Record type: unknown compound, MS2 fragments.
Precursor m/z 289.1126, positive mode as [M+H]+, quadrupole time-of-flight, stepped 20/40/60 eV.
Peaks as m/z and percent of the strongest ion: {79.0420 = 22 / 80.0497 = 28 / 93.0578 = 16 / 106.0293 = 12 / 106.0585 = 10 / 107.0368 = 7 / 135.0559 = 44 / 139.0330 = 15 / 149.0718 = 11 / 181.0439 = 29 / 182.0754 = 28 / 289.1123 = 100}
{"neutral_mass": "288.1045", "fragments": "182.0754 C8H12N3S+; 181.0439 C8H9N2OS+; 139.0330 C6H7N2S+; 135.0559 C7H7N2O+; 106.0293 C6H4NO+; 93.0578 C6H7N+; 80.0497 C5H6N+; 79.0420 C5H5N+", "formula": "C14H16N4OS", "groups": "amide; thioether; pyridine; pyrazole", "smiles": "Cn1cc(C2CSCCN2C(=O)c2ccncc2)cn1"}
